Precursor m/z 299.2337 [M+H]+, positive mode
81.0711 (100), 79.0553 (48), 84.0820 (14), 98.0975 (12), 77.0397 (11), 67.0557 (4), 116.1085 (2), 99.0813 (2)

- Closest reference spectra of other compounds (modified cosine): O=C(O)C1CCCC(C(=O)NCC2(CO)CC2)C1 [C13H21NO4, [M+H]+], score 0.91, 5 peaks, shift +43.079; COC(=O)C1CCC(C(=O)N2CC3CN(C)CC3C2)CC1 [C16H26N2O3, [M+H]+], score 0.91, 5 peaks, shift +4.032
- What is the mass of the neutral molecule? 298.2256
- Based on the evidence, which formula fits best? C16H30N2O3
- Putative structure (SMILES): COC1CCC(NC(=O)NC2CCC(OC(C)C)CC2)C1
- MS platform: Bruker timsTOF Pro 2
- Energy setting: 60 eV
- Collision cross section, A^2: 177.9
